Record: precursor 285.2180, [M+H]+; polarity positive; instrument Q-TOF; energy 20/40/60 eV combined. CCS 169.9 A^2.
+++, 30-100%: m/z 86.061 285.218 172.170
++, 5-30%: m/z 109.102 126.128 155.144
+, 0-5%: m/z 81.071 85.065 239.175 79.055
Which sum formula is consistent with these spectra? C15H28N2O3
Which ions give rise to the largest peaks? 172.170 C10H22NO+; 155.144 C10H19O+; 126.128 C8H16N+; 109.102 C8H13+; 86.061 C4H8NO+; 81.071 C6H9+
SMILES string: CCOC1CC(NC(=O)C2COCCN2)C1(CC)CC
